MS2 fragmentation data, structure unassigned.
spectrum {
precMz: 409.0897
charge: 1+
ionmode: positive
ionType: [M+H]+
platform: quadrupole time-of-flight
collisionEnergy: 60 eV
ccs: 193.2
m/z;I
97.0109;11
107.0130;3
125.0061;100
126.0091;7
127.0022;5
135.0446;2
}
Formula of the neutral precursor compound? C18H20N2O5S2. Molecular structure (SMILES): O=C(c1sccc1C)N1CCN(S(=O)(=O)c2ccc3c(c2)OCCO3)CC1.
